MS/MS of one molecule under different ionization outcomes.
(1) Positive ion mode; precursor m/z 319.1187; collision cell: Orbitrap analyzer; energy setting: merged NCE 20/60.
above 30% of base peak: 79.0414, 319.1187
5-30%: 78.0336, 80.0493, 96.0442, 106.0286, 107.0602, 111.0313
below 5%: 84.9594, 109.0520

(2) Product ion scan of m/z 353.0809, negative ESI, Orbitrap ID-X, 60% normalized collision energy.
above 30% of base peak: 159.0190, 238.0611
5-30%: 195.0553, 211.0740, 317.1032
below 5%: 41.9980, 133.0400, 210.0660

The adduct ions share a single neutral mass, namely 318.1114 from 319.1187 as [M+H]+, 318.1115 from 353.0809 as [M+Cl]-.
Question: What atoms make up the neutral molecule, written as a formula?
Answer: C18H14N4O2
Question: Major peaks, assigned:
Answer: from the [M+H]+ precursor, 107.0602 C6H7N2+; 106.0286 C6H4NO+; 80.0493 C5H6N+; 79.0414 C5H5N+; 78.0336 C5H4N+
Question: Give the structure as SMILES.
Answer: C(=O)(Nc1ccccc1NC(=O)c1ccncc1)c1ccncc1
